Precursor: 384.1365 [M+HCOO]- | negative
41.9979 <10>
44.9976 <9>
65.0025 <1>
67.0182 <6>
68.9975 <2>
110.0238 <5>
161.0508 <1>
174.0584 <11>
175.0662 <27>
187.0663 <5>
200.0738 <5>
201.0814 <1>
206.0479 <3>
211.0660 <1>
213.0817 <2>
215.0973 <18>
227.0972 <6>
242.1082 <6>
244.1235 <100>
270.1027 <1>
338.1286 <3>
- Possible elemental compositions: C19H18FN3O2 (0.0 ppm), C20H22NO2P (-1.5 ppm), C14H18F5N3O (+3.8 ppm); 27 CHNOPSFCl formulas within 5 ppm
- Best-fit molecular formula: C19H18FN3O2
- Annotate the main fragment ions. 41.9979 CNO-
- Groups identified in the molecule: amide; benzene ring; piperidine; furan; pyrazole; aryl fluoride
- Compound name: 3-[3-(4-FLUOROPHENYL)-1H-PYRAZOL-5-YL]-1-(FURAN-3-CARBONYL)PIPERIDINE
- What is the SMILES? O=C(c1ccoc1)N1CCCC(c2cc(-c3ccc(F)cc3)n[nH]2)C1
- Instrument: Orbitrap ID-X
- Energy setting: NCE 60%
